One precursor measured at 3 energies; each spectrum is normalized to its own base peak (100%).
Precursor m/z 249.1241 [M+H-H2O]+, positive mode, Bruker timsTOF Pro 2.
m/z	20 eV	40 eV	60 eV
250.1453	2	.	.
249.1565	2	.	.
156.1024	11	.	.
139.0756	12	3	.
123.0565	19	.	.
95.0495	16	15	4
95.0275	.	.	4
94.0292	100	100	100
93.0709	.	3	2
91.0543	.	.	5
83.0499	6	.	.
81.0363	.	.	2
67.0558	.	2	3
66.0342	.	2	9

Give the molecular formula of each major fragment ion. 156.1024 C8H14NO2+, 139.0756 C8H11O2+, 123.0565 C6H7N2O+, 95.0495 C6H7O+, 94.0292 C5H4NO+
Give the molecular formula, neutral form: C13H18N2O4
Please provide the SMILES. O=C(NCC(C(=O)O)C1CCOCC1)c1ccc[nH]1
